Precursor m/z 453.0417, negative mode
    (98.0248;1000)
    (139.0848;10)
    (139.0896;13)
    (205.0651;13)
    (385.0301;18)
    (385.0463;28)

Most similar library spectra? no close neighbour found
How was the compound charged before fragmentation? [M+HCOO]-
Which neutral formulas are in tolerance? C19H15Cl2FN2O3 (-2.2 ppm), C15H15F3N2O4S2 (+2.4 ppm), C17H8N6O7 (-4.8 ppm); 274 CHNOPSFCl formulas within 10 ppm
Neutral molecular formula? C19H15Cl2FN2O3
Major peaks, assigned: 98.0248 C4H4NO2-
What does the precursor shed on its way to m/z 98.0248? C16H12Cl2FNO3
Groups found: amide, imide, benzene ring, aryl fluoride, aryl chloride
What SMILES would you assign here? O=C(NCCN1C(=O)CCC1=O)c1ccc(F)cc1-c1ccc(Cl)c(Cl)c1
Instrument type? Bruker timsTOF Pro 2
Energy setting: 40 eV
CCS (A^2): 198.0
